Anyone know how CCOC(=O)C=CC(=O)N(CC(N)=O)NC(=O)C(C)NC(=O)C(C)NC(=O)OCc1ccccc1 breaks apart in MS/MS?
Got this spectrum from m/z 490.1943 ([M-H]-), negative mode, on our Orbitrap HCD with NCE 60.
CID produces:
Peak m/z,INTENSITY
166.062,17
151.014,38
141.067,62
113.035,100
110.024,38
108.009,30
97.040,20
96.009,41
87.056,24
82.030,16
71.025,15
41.998,48
